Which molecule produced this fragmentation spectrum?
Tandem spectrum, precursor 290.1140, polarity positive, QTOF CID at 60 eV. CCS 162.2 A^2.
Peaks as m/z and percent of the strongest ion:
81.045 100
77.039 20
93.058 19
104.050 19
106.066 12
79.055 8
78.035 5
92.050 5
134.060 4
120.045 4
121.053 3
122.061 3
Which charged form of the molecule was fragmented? [M+H]+. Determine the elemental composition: C14H15N3O4. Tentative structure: COC(=O)COc1cccc(NC(=O)Cn2cccn2)c1.
